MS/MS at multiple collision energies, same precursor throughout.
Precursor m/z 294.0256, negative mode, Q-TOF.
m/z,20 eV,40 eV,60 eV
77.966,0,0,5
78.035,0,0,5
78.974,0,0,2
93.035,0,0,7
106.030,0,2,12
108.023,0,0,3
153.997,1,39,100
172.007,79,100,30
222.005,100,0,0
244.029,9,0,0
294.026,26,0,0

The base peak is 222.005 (C7H6F2NO3S-) when the collision energy is low and 153.997 (C6H4NO2S-) when it is high.
1. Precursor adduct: [M-H]-
2. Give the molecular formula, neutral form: C10H11F2NO5S
3. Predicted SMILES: O=C(O)CCNS(=O)(=O)c1ccccc1OC(F)F
4. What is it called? 3-[2-(difluoromethoxy)benzenesulfonamido]propanoic acid
